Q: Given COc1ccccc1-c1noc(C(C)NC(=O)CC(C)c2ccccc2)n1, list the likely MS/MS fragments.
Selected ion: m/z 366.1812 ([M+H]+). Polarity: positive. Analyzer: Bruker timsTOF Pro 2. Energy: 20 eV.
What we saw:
<peaks>
Ion at 366.1819, int. 134
Ion at 220.1082, int. 365
Ion at 218.1179, int. 381
Ion at 203.0819, int. 76
Ion at 190.1234, int. 1000
Ion at 177.0668, int. 21
Ion at 149.0710, int. 61
Ion at 147.0813, int. 30
Ion at 134.0606, int. 27
Ion at 105.0699, int. 125
</peaks>
